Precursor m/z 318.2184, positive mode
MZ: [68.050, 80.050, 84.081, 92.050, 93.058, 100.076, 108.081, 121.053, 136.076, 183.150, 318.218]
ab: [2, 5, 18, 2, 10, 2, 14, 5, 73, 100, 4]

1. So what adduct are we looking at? [M+H]+
2. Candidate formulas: C18H27N3O2 (+2.5 ppm), C16H32NO3P (-2.7 ppm), C17H32ClNO2 (-3.3 ppm), C15H28F5N (-9.7 ppm); 12 CHNOPSFCl formulas within 10 ppm
3. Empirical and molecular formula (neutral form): C18H27N3O2
4. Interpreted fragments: 183.150 C10H19N2O+; 136.076 C8H10NO+; 84.081 C5H10N+
5. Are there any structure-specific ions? 84.081 = tetrahydropyridinium (piperidine type)
6. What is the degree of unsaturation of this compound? 7
7. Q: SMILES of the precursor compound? CC(C)c1[nH]ccc1C(=O)N1CCCC(N2CCCCC2=O)C1
8. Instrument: Bruker timsTOF Pro 2
9. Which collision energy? stepped 20/40/60 eV
10. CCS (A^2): 177.8
